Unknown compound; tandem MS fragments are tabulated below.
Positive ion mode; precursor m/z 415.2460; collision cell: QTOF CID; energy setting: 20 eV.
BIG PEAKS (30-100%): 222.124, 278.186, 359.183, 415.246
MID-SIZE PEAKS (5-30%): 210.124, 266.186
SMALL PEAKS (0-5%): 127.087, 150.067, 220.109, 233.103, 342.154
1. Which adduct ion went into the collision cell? [M+H]+
2. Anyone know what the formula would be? C21H30N6O3
3. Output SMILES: COCCn1cc(C2C(CNC(=O)c3cnnc(C)c3)CC(=O)N2C(C)(C)C)cn1
